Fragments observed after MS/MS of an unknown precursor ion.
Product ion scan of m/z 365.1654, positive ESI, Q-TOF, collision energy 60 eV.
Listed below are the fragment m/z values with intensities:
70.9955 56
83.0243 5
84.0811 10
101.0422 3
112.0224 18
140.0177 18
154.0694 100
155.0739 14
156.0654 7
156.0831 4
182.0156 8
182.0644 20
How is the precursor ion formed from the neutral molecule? [M+H]+. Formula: C17H24N4O3S. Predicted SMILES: COC1CC(c2nnc(C)o2)N(C(=O)c2sc(CC(C)C)nc2C)C1.
